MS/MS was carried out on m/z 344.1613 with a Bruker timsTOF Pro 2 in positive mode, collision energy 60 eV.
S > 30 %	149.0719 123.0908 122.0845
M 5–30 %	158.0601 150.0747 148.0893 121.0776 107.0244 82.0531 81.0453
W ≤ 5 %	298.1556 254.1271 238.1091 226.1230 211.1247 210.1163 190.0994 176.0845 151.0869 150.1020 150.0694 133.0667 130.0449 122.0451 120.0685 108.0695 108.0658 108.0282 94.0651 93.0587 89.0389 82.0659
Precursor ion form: [M+H]+
Possible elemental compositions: C12H27Cl2N5O2 (-0.5 ppm), C18H21N3O4 (+2.4 ppm), C16H23F2N3OS (+3.0 ppm), C12H22N7O3P (+5.4 ppm), C19H22FN3S (+6.3 ppm); 50 CHNOPSFCl formulas within 10 ppm
Formula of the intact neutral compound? C18H21N3O4
Identify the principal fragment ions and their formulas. 158.0601 C10H8NO+; 149.0719 C8H9N2O+; 148.0893 C8H10N3+; 122.0845 C7H10N2+; 121.0776 C7H9N2+; 107.0244 C5H3N2O+; 82.0531 C4H6N2+; 81.0453 C4H5N2+
Substructures: carboxylic acid, amide, methoxy, benzene ring, imidazole
Tentative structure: COc1cccc(CC(NC(=O)c2cnc3n2CCCC3)C(=O)O)c1
